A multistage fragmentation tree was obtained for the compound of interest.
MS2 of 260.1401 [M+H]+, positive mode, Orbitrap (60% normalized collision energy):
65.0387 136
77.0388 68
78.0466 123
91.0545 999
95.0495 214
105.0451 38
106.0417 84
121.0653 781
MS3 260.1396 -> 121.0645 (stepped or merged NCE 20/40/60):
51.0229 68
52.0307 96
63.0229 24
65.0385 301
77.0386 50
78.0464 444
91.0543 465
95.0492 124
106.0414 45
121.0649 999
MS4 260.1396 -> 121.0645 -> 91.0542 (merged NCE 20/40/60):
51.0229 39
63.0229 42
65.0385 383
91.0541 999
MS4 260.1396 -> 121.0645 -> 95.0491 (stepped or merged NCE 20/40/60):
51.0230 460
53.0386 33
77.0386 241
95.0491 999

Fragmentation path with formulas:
C14H18N3O2+ -(C6H9N3O)-> C8H9O+ -(CH2O)-> C7H7+
C14H18N3O2+ -(C6H9N3O)-> C8H9O+ -(C2H2)-> C6H7O+
formula: C14H17N3O2
smiles: COc1cccc(CN(C)C(=O)c2[nH]ncc2C)c1
